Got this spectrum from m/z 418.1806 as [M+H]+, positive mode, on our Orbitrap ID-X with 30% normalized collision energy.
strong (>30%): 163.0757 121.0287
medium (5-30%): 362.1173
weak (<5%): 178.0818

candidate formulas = C17H30ClF2NO6 (+0.8 ppm), C21H27N3O4S (+2.6 ppm), C13H32ClN7O2S2 (-3.4 ppm), C23H25F2NO4 (-4.4 ppm), C14H27F3N5O4P (-4.7 ppm); 64 CHNOPSFCl formulas within 5 ppm
formula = C21H27N3O4S
name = autogramin-2
smiles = CC(C)Oc1ccc(C(=O)Nc2nc3c(s2)CN(C(=O)OC(C)(C)C)CC3)cc1
